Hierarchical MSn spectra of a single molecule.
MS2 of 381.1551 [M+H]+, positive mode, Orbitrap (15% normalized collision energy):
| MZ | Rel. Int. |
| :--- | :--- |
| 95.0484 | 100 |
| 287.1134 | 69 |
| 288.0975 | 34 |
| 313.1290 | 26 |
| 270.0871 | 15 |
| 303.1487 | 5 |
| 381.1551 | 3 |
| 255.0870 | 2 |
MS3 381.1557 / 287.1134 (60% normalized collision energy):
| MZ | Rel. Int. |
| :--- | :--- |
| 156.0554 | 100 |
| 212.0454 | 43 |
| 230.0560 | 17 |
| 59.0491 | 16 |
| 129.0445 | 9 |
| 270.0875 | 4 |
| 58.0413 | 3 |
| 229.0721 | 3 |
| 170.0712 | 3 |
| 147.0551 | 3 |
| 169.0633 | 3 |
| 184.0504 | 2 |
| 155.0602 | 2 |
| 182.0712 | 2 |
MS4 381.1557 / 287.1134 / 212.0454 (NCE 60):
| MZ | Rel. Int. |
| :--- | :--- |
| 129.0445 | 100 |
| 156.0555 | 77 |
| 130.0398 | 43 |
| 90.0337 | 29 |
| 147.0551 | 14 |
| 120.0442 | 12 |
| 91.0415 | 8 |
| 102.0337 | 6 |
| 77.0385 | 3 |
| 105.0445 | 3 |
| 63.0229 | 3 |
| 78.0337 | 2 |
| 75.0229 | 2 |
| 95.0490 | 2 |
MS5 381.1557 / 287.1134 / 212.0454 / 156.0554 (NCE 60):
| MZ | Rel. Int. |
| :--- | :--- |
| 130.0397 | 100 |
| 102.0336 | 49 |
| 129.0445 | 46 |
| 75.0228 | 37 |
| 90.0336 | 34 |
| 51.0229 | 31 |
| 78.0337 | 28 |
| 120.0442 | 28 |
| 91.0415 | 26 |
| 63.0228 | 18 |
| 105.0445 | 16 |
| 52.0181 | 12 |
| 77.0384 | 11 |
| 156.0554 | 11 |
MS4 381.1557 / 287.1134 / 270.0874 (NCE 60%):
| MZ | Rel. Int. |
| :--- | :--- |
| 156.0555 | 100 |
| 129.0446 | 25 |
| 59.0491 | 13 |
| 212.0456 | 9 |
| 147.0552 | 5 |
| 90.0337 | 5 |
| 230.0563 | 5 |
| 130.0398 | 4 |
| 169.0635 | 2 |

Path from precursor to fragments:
C20H21N4O4+, minus C6H6O gives C14H15N4O3+, minus C3H9NO gives C11H6N3O2+, minus C2O2 gives C9H6N3+
C20H21N4O4+, minus C6H6O gives C14H15N4O3+, minus H3N gives C14H12N3O3+
formula: C20H20N4O4
smiles: COCCn1c(=O)c2cc(C(=O)NC(C)c3ccco3)nn2c2ccccc21
name: N-[1-(FURAN-2-YL)ETHYL]-5-(2-METHOXYETHYL)-4-OXO-4H,5H-PYRAZOLO[1,5-A]QUINOXALINE-2-CARBOXAMIDE
